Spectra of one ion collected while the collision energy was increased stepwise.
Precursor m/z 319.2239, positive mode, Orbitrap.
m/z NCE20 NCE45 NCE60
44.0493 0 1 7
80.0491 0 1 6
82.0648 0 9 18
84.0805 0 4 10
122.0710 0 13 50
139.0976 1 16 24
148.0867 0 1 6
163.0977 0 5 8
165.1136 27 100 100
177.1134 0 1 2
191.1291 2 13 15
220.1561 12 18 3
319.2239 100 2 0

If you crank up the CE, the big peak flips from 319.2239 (C16H27N6O+) to 165.1136 (C8H13N4+).
{"adduct": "[M+H]+", "fragments": "220.1561 C11H18N5+, 191.1291 C10H15N4+, 165.1136 C8H13N4+, 139.0976 C6H11N4+, 122.0710 C6H8N3+, 82.0648 C5H8N+", "formula": "C16H26N6O", "smiles": "n1nc(N(C)C)ccc1N1CCN(CC(=O)N2CCCC2)CC1"}
